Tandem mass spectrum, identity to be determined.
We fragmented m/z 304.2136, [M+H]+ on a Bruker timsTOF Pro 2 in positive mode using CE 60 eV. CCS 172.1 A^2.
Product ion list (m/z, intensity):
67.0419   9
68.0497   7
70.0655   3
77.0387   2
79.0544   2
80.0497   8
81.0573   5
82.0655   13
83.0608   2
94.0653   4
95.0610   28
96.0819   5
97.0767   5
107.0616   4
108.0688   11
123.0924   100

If [M+H]+ is correct, the neutral compound is 304.2136 - 1.0073 = 303.2063 Da.
The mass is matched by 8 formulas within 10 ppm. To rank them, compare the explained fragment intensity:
C16H25N5O +1.4 ppm, 100%
C13H26FN5O2 -2.4 ppm, 99%
C14H30N3O2P -4.1 ppm, 97%
C13H29N5OS -9.8 ppm, 97%
Coverage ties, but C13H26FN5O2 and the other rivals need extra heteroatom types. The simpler C16H25N5O is right (+1.4 ppm; RDBE 7).
Working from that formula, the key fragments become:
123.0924 C7H11N2+, loss of C9H15N3O
108.0688 C6H8N2+, loss of C10H18N3O
95.0610 C5H7N2+, loss of C11H19N3O
82.0655 C5H8N+, loss of C11H18N4O
80.0497 C5H6N+, loss of C11H20N4O
68.0497 C4H6N+, loss of C12H20N4O
67.0419 C4H5N+, loss of C12H21N4O
Rough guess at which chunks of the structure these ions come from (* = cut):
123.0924 *Cc1cn(C)nc1CC
108.0688 *c1cn(C)nc1CC
ID: n1(C)cc(CNC2CCCOC2c2nccn2C)c(CC)n1  FORMULA: C16H25N5O
